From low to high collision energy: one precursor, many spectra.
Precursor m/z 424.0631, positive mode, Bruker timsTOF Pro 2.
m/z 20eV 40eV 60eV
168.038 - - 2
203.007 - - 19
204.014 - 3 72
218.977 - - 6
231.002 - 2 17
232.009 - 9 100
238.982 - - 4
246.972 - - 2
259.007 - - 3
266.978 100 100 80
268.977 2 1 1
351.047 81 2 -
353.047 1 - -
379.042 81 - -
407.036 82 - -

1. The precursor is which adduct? [M+H]+
2. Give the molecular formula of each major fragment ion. 407.036 C19H14Cl2FN2O3+; 379.042 C18H14Cl2FN2O2+; 351.047 C17H14Cl2FN2O+; 266.978 C13H6Cl2FO+; 231.002 C13H5ClFO+; 203.007 C12H5ClF+
3. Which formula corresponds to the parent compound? C19H16Cl2FN3O3
4. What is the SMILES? NC(=O)CN1CCN(C(=O)c2ccc(F)cc2-c2ccc(Cl)c(Cl)c2)CC1=O
